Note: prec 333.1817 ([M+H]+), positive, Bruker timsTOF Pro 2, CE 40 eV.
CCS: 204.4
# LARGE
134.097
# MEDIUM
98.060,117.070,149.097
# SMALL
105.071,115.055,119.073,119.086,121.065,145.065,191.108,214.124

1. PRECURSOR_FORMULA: C18H25N2O4+
2. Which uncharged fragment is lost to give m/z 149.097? C8H12N2O3
3. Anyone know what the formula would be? C18H24N2O4
4. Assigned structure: CCOC(=O)C(Cc1ccc(C)cc1)NC(=O)C1CCCC(=O)N1
